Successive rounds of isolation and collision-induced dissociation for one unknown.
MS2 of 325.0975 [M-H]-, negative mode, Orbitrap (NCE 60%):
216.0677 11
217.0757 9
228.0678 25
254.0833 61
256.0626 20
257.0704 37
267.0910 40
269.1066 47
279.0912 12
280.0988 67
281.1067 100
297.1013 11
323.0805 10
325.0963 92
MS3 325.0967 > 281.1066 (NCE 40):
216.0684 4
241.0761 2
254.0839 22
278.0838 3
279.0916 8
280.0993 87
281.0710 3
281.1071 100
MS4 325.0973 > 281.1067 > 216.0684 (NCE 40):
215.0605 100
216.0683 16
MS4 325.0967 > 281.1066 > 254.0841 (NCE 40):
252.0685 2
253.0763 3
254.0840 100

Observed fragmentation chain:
C21H13N2O2- -(CO2)-> C20H13N2- -(C5H5)-> C15H8N2-
C21H13N2O2- -(CO2)-> C20H13N2- -(C2H3)-> C18H10N2-
Question: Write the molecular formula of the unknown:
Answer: C21H14N2O2
Question: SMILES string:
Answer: N#Cc1c[nH]c2ccc(-c3ccc(-c4c(O)cccc4O)cc3)cc12
